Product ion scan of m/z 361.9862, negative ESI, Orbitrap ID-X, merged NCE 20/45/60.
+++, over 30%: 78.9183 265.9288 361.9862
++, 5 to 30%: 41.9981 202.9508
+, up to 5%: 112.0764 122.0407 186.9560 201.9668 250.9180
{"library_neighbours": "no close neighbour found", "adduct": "[M-H]-", "formula": "C13H15BrFNO3S", "precursor_ion": "C13H14BrFNO3S-", "fragments": "265.9288 C7H6BrFNO2S-; 78.9183 Br-; 41.9981 CNO-", "rdbe": "6", "groups": "amide; sulfonamide; benzene ring; aryl fluoride; aryl bromide", "smiles": "Cc1cc(S(=O)(=O)NC(=O)C2CC2(C)C)cc(Br)c1F"}
